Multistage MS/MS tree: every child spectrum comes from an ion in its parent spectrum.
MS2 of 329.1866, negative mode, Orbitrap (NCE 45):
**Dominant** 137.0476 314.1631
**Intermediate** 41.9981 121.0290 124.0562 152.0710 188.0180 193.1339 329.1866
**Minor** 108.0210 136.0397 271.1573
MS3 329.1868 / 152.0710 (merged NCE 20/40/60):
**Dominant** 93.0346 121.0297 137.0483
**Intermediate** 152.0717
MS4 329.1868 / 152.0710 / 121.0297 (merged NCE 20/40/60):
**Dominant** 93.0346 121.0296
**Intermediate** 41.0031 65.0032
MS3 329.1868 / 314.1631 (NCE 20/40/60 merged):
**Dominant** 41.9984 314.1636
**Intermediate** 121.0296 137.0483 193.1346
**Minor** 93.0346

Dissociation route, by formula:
C19H25N2O3-, minus C11H15NO gives C8H10NO2-, minus CH5N gives C7H5O2-
C19H25N2O3-, minus CH3 gives C18H22N2O3-
ADDUCT	[M-H]-
FORMULA	C19H26N2O3
SMILES	COc1ccc(CNC(=O)NC23CC4CC(CC(C4)C2)C3)cc1O
